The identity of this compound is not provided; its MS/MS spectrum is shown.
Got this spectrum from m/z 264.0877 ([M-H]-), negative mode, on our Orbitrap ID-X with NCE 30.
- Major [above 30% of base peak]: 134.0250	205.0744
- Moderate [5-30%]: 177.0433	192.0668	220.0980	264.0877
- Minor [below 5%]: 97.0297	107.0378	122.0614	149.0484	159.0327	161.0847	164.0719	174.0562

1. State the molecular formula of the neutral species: C13H15NO5
2. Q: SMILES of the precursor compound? COc1ccc(NC(=O)C2CCCO2)c(C(=O)O)c1
3. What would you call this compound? 5-methoxy-2-[(2S)-oxolane-2-amido]benzoic acid
